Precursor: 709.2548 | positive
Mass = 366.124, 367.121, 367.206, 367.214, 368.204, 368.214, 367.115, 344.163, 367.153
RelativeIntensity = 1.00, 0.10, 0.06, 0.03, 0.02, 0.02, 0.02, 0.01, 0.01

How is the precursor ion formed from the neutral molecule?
[2M+Na]+
Determine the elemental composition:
C18H18FN3O3
Which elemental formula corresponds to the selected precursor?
C36H36F2N6NaO6+
Which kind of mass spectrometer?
Bruker timsTOF Pro 2
Which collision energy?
20 eV
CCS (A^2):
254.9
